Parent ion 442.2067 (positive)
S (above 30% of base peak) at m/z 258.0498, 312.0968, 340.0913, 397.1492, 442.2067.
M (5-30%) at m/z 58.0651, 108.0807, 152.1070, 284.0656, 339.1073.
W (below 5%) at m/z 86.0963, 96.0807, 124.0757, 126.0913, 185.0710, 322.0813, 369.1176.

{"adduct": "[M+H]+", "neutral_mass": "441.1999", "candidate_formulas": "C23H28FN5OS (-1.0 ppm), C17H28ClN9O3 (-2.1 ppm), C11H31F3N9O2PS (-3.8 ppm); 66 CHNOPSFCl formulas within 5 ppm", "formula": "C23H28FN5OS", "neutral_losses": "C2H7N (dimethylamine or ethylamine) to 397.1492", "diagnostic_ions": "58.0651 = dimethyliminium", "name": "N-[3-(DIMETHYLAMINO)PROPYL]-1-[5-(2-FLUOROPHENYL)-[1,3]THIAZOLO[5,4-B]PYRIDIN-2-YL]PIPERIDINE-4-CARBOXAMIDE", "smiles": "C(=O)(NCCCN(C)C)C1CCN(c2nc3ccc(-c4ccccc4F)nc3s2)CC1", "instrument": "Orbitrap ID-X", "collision_energy": "merged NCE 20/45/60"}
